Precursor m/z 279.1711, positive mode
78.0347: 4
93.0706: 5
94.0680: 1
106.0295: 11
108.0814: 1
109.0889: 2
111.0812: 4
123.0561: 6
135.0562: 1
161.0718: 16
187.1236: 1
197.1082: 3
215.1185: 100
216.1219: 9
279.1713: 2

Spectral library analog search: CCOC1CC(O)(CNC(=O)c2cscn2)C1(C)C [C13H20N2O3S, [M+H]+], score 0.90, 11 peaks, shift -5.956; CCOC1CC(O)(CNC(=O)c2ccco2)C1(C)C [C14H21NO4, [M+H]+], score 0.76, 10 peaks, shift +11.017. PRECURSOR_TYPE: [M+H]+. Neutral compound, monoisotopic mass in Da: 278.1630. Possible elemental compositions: C12H23FN2O4 (-1.3 ppm), C15H22N2O3 (+2.8 ppm), C10H23ClN6O (+5.9 ppm); 13 CHNOPSFCl formulas within 10 ppm. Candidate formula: C15H22N2O3. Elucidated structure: CCOC1CC(O)(CNC(=O)c2ccccn2)C1(C)C. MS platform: Bruker timsTOF Pro 2. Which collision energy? 20 eV. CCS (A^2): 164.3.
